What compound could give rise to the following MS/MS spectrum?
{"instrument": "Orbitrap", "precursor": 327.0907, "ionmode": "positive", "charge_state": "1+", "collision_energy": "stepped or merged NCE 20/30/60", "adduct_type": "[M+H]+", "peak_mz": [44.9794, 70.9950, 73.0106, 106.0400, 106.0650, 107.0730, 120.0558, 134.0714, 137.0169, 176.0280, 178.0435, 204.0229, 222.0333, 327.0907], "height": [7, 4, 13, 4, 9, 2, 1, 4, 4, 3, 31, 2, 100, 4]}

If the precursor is [M+H]+, then M = 327.0907 - 1.0073 = 326.0834 Da.
Within 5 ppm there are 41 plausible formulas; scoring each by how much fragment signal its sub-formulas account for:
C16H14N4O2S -1.0 ppm, 100%
C11H15ClN8S +1.6 ppm, 100%
C11H14F4N4OS +3.0 ppm, 97%
C9H14N10S2 -3.1 ppm, 99%
C13H15FN4O3S -4.5 ppm, 100%
On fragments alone C16H14N4O2S and C11H15ClN8S are a draw. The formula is C16H14N4O2S (-1.0 ppm, RDBE 12).
Can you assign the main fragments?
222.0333 C9H8N3O2S+, loss of C7H7N
178.0435 C8H8N3S+, loss of C8H7NO2
106.0650 C7H8N+, loss of C9H7N3O2S
ID: Cc1nc(-c2ncccn2)sc1C(=O)OC(C)c1ccncc1  FORMULA: C16H14N4O2S
Note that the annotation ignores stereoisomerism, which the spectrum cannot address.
